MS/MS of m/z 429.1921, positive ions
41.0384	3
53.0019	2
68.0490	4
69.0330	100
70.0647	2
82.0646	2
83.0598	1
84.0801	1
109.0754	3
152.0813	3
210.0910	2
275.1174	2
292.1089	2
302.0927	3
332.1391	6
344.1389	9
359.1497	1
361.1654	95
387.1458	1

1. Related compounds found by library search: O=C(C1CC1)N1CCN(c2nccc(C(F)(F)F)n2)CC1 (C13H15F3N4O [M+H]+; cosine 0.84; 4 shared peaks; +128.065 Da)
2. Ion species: [M+H]+
3. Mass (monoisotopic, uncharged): 428.1848
4. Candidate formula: C25H24N4O3
5. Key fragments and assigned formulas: 361.1654 C21H21N4O2+; 344.1389 C21H18N3O2+; 69.0330 C4H5O+
6. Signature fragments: 70.0647 = pyrrolinium (proline/pyrrolidine immonium)
7. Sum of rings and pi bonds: 16
8. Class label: Organoheterocyclic compounds > Benzofurans > Phenylbenzofurans
9. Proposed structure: O=C(C1CC1)N1CCC(Cc2n[nH]c(=O)n2-c2ccc(-c3ccc4occc4c3)cc2)C1
10. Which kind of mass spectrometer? Orbitrap ID-X
11. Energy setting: 45% (normalized)
